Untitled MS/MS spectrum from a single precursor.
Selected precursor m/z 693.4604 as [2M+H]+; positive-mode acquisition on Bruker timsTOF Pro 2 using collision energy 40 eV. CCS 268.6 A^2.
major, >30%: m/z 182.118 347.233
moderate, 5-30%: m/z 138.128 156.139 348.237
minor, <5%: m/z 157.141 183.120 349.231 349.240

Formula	C20H30N2O3
Smiles	COc1cccc(CCCNC(=O)N2CCC(C3CCCO3)CC2)c1
